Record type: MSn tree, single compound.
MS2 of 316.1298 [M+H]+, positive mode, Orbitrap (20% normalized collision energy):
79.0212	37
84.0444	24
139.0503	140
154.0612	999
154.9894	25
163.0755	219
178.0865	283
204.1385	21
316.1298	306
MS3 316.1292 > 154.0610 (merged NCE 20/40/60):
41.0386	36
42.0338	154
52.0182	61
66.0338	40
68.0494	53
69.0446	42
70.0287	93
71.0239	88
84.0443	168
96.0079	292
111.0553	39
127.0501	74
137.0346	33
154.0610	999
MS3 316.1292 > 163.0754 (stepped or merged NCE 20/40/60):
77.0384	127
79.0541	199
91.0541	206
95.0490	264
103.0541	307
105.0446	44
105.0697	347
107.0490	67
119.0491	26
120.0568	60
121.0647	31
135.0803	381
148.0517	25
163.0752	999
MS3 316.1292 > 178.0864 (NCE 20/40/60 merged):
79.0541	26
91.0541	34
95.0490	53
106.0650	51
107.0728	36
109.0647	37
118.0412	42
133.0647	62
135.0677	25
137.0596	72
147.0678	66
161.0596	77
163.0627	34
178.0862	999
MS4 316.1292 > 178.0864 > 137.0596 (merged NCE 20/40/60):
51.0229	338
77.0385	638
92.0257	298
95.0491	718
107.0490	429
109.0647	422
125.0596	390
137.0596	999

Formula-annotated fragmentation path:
C16H18N3O4+ -(C10H10O2)-> C6H8N3O2+
C16H18N3O4+ -(C6H7N3O2)-> C10H11O2+
C16H18N3O4+ -(C6H6N2O2)-> C10H12NO2+ -(C2H3N)-> C8H9O2+
{"formula": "C16H17N3O4", "smiles": "c1cc2c(cc1OC)C(NC(=O)c1cnc(OC)nc1)CCO2"}
